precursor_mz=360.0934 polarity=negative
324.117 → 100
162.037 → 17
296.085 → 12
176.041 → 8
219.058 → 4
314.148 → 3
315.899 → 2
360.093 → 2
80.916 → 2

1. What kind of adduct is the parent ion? [M+Cl]-
2. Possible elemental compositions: C7H19ClF3N7O2 (-0.3 ppm), C18H19N3OS (-2.7 ppm), C10H21ClFN7S (-3.6 ppm), C9H18F2N7O2P (+3.8 ppm); 25 CHNOPSFCl formulas within 5 ppm
3. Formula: C18H19N3OS
4. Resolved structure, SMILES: Cn1c(NCc2ccccc2)nc2sc3c(c2c1=O)CCCC3
5. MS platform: Orbitrap ID-X
6. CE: stepped or merged NCE 15/20/60
